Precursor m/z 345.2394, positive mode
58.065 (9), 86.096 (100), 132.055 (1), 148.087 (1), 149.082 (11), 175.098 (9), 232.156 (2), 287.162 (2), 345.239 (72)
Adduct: [M+H]+
Neutral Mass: 344.2325
Candidate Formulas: C18H36N2S2 (+0.4 ppm), C18H28N6O (-1.0 ppm), C23H30F2 (+1.6 ppm), C13H28F4N6 (+2.8 ppm), C17H32N2O5 (+2.9 ppm); 10 CHNOPSFCl formulas within 5 ppm
Formula: C18H28N6O
Groups: amide, tertiary amine, pyrimidine
Smiles: CCN(CC)CC(=O)NCC1CC(Nc2ncnc3cc(C)[nH]c23)C1
Name: 2-(diethylamino)-N-{[3-({6-methyl-5H-pyrrolo[3,2-d]pyrimidin-4-yl}amino)cyclobutyl]methyl}acetamide
Instrument: Orbitrap ID-X
Collision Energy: stepped or merged NCE 20/45/60
